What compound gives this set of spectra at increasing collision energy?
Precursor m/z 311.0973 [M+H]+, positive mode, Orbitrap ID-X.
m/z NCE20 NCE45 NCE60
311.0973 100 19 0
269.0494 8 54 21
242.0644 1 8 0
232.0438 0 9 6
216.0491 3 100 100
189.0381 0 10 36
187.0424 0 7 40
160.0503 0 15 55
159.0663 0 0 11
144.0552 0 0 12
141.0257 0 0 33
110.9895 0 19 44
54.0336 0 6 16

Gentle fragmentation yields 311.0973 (C11H10F3N8+) as the main ion, while stronger fragmentation makes 216.0491 (C7H5F3N5+) the main ion.
Molecular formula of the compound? C11H9F3N8
Predicted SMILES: FC(F)(F)c1nnc2ccc(N3CC(n4nccn4)C3)nn12
